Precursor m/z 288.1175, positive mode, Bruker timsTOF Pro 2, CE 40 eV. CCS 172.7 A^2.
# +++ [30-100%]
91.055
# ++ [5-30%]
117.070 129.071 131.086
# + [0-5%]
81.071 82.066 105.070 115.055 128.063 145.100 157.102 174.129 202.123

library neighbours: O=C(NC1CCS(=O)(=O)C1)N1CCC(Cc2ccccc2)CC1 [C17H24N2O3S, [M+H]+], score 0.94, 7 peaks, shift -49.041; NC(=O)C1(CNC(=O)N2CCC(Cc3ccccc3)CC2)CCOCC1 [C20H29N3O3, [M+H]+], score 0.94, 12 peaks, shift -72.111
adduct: [M+H]+
candidate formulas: C13H22NO2PS (-2.3 ppm), C15H17N3OS (+3.4 ppm), C9H17ClF3N5 (-7.8 ppm), C8H18FN3O7 (-9.2 ppm); 30 CHNOPSFCl formulas within 10 ppm
formula: C15H17N3OS
precursor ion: C15H18N3OS+
smiles: O=C(c1cnns1)N1CCC(Cc2ccccc2)CC1
